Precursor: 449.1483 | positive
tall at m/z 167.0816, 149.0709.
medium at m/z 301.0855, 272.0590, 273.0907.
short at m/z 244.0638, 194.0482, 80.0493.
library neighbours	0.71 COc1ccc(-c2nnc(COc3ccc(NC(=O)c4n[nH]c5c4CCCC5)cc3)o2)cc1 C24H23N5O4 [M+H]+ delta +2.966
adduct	[M+H]+
neutral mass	448.1415
candidate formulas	C23H21ClN6O2 (-1.0 ppm), C25H24ClF3O2 (-1.5 ppm), C18H29ClF4N2S2 (+3.0 ppm); 133 CHNOPSFCl formulas within 5 ppm
formula	C23H21ClN6O2
rdbe	16
smiles	O=C(c1n[nH]c2c1CCCC2)N1CCc2c(nc3cc(-c4ccccc4Cl)[nH]n3c2=O)C1
instrument	Orbitrap ID-X
collision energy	60% (normalized)
